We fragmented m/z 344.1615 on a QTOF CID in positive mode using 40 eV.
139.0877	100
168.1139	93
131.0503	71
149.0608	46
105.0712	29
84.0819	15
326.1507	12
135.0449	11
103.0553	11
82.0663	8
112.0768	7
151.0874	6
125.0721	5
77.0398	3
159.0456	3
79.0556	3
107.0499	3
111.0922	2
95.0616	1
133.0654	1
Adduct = [M+H]+
Formula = C18H21N3O4
Fragments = 168.1139 C8H14N3O+, 139.0877 C7H11N2O+, 131.0503 C9H7O+
Diagnostic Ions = 84.0819 = tetrahydropyridinium (piperidine type)
Groups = carboxylic acid; amide; benzene ring; piperidine
Smiles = Cc1noc(C2CCCN(C(=O)CCc3ccc(C(=O)O)cc3)C2)n1
Name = 4-{3-[3-(3-methyl-1,2,4-oxadiazol-5-yl)piperidin-1-yl]-3-oxopropyl}benzoic acid
